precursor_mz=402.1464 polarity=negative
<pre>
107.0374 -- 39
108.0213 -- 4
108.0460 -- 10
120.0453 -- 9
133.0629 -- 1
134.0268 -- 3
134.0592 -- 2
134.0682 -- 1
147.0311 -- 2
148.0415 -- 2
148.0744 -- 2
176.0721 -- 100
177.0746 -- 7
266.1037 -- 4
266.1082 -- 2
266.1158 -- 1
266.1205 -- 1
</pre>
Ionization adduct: [M-H]-
Elemental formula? C23H21N3O4
Which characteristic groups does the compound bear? amide, lactam, benzene ring, pyridine
Give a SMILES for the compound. O=C(COc1ccc(N2CCCC2=O)cc1)Nc1ccc(Oc2ccncc2)cc1
Instrument: Bruker timsTOF Pro 2
Which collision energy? 60 eV
CCS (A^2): 213.7
